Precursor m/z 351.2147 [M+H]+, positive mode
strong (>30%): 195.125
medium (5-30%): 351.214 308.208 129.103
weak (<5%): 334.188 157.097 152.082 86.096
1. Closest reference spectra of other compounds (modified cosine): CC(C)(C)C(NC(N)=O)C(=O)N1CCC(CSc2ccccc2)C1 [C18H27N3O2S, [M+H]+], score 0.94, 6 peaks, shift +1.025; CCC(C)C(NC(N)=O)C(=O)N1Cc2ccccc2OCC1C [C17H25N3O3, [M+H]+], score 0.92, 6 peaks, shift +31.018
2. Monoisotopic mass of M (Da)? 350.2066
3. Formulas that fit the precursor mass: C24H30S (+1.7 ppm), C16H26N6O3 (+2.2 ppm), C13H27F5N4O (-8.8 ppm), C14H25F3N6O (+9.2 ppm); 31 CHNOPSFCl formulas within 10 ppm
4. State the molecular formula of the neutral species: C16H26N6O3
5. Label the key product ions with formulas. 334.188 C16H24N5O3+; 308.208 C15H26N5O2+; 195.125 C9H15N4O+; 157.097 C7H13N2O2+; 129.103 C6H13N2O+
6. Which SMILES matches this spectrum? COc1ccnc(N2CCN(C(=O)C(NC(N)=O)C(C)(C)C)CC2)n1
7. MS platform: Bruker timsTOF Pro 2
8. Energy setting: 20 eV
9. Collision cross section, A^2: 178.5
